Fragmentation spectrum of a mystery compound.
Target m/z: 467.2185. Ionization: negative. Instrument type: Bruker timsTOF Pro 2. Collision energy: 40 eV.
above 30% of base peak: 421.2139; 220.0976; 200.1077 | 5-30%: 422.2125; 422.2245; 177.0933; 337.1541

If [M+HCOO]- is correct, the neutral compound is 467.2185 - 44.9982 = 422.2203 Da.
Within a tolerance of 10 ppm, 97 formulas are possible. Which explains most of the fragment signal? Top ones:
C25H30N2O4 -0.6 ppm, 100%
C20H31ClN6O2 +1.4 ppm, 100%
C19H31N6O3P +1.8 ppm, 100%
C18H27FN8O3 +3.0 ppm, 100%
Fragment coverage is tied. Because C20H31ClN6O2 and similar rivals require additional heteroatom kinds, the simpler C25H30N2O4 is chosen (-0.6 ppm; RDBE 12).
Fragment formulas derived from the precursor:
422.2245 C25H30N2O4-, loss of CHO2
421.2139 C25H29N2O4-, loss of formic acid from the adduct (CH2O2)
220.0976 C12H14NO3-, loss of C14H17NO3
200.1077 C13H14NO-, loss of C13H17NO5
177.0933 C11H13O2-, loss of C15H18N2O4
These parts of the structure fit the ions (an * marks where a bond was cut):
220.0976 *N(*)C(=O)c1cccc(OCC2CCCO2)c1
200.1077 *CCC(CC*)C(=O)NCc1ccccc1
177.0933 *c1cccc(OCC2CCCO2)c1
Hence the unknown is c1ccccc1CNC(=O)C1CCN(C(=O)c2cccc(OCC3CCCO3)c2)CC1, corresponding to C25H30N2O4.
